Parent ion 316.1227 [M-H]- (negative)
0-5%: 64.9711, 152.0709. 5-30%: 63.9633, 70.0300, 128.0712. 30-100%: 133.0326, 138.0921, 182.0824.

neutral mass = 317.1297
formula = C14H23NO5S
smiles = CC1(C(=O)O)CCN(C(=O)CCS(=O)(=O)C2CCCC2)C1
instrument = Bruker timsTOF Pro 2
collision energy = 40 eV
ccs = 170.5
